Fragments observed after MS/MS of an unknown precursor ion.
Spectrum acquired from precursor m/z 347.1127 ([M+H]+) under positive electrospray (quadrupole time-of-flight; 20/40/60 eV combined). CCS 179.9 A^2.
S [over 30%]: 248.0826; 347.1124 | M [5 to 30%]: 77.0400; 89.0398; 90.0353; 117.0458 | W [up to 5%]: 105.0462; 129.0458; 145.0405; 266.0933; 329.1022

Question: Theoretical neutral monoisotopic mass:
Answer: 346.1041
Question: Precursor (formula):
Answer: C17H14F3N4O+
Question: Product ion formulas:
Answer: 248.0826 C15H10N3O+, 90.0353 C3H5FNO+
Question: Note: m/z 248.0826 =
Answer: C15H10N3O+
Question: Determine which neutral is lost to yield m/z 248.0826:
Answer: C2H4F3N
Question: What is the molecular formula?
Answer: C17H13F3N4O
Question: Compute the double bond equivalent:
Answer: 12
Question: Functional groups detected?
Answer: amide, benzene ring, trifluoromethyl
Question: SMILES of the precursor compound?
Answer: O=C(NCC(F)(F)F)c1nc(-c2ccccc2)n(-c2ccccc2)n1
